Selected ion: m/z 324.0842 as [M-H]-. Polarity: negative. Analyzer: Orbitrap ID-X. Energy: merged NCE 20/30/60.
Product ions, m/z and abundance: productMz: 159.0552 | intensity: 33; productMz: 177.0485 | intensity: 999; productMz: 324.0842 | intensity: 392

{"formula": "C14H19N3O2S2", "smiles": "C1CC1S(=O)(=O)NCCn1nc(C)c(-c2cccs2)c1C"}
